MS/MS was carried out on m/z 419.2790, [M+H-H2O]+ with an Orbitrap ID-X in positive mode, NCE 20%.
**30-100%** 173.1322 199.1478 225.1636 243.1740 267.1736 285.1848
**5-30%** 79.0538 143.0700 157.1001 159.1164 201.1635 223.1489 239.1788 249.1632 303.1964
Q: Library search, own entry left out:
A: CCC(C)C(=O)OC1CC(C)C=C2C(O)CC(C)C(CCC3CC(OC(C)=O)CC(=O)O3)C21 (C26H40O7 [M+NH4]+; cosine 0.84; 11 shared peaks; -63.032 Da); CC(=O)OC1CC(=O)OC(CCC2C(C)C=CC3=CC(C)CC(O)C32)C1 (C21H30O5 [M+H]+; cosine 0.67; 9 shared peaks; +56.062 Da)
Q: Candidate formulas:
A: C25H40O6 (-0.5 ppm), C23H40ClF3N2 (-2.1 ppm), C26H41FO2S (+2.7 ppm); 23 CHNOPSFCl formulas within 5 ppm
Q: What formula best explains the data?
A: C25H40O6
Q: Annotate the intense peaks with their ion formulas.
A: 243.1740 C17H23O+; 225.1636 C17H21+; 199.1478 C15H19+
Q: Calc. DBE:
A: 6
Q: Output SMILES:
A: CCC(C)(C)C(=O)OC1CC(C)C=C2C=CC(C)C(CCC(O)CC(O)CC(=O)O)C21
Q: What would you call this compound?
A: Simvastatin acid
